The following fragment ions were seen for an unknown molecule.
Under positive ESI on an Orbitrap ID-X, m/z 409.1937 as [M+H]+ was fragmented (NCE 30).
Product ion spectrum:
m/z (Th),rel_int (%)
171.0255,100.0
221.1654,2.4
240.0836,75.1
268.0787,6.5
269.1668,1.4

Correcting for [M+H]+, the parent compound comes out at 409.1937 - 1.0073 = 408.1864 Da.
Mass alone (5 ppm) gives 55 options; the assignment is C21H26F2N2O4, error +0.9 ppm, RDBE 9.
With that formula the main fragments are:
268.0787 C13H12F2NO3+, loss of C8H15NO
240.0836 C12H12F2NO2+, loss of C9H15NO2
171.0255 C8H5F2O2+, loss of C13H22N2O2
Fragment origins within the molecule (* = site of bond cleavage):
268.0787 *C(=O)C1CCCN1C(=O)c1ccccc1OC(F)F
240.0836 *C1CCCN1C(=O)c1ccccc1OC(F)F
171.0255 *C(=O)c1ccccc1OC(F)F
The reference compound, O=C(C1CCCN1C(=O)c1ccccc1OC(F)F)N1CC(C2CCOCC2)C1, has the formula C21H26F2N2O4.
Any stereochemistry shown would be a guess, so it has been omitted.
